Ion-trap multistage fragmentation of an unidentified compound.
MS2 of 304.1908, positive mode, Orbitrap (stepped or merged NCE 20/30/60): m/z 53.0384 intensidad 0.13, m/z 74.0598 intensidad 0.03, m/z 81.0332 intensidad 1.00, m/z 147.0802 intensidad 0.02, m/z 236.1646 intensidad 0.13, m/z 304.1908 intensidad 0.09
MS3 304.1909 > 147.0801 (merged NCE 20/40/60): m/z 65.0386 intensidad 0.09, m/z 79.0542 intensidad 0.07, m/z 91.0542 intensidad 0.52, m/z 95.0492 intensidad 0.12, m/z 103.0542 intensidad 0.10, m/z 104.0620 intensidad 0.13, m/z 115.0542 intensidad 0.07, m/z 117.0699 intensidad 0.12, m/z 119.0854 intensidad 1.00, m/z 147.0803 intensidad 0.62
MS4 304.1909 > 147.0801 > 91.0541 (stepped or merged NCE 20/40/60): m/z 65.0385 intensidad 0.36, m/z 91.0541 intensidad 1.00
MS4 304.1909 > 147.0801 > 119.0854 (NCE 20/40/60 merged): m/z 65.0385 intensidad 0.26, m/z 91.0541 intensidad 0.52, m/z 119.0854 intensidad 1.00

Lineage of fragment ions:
C18H26NO3+ -(C8H15NO2)-> C10H11O+ -(C3H4O)-> C7H7+
C18H26NO3+ -(C8H15NO2)-> C10H11O+ -(CO)-> C9H11+
{"adduct": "[M+H]+", "formula": "C18H25NO3", "smiles": "Cc1ccc(C(C)C)c(OCC(O)CNCc2ccco2)c1"}
